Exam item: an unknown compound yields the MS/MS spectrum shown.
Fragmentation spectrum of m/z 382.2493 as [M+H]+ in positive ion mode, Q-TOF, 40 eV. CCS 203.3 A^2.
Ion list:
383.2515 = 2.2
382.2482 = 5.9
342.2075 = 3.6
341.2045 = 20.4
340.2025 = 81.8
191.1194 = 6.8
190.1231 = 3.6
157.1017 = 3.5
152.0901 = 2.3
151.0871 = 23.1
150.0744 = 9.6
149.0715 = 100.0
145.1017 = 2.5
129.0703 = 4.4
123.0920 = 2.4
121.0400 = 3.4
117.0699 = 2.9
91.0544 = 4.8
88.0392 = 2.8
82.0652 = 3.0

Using [M+H]+, the arithmetic 382.2493 - 1.0073 gives 381.2420 Da for M.
For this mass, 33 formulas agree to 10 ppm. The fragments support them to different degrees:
C23H31N3O2 +1.0 ppm, 84%
C20H32FN3O3 -2.0 ppm, 58%
C18H32ClN7 +3.3 ppm, 48%
C16H28FN9O +5.1 ppm, 54%
C20H35N3O2S -7.8 ppm, 55%
Taking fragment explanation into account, C23H31N3O2 ranks highest (+1.0 ppm; RDBE 10).
Fragment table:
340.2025 C20H26N3O2+, loss of propene (C3H6)
191.1194 C11H15N2O+, loss of C12H17NO
190.1231 C12H16NO+, loss of C11H16N2O
157.1017 C12H13+, loss of C11H19N3O2
151.0871 C8H11N2O+, loss of C15H21NO
149.0715 C8H9N2O+, loss of C15H23NO
129.0703 C10H9+, loss of C13H23N3O2
121.0400 C6H5N2O+, loss of C17H27NO
91.0544 C7H7+, loss of C16H25N3O2; benzyl/tropylium
Hence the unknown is CCN(c1ccc(C(=O)N2CCC(c3ccccc3)C(CO)C2)cn1)C(C)C, corresponding to C23H31N3O2.
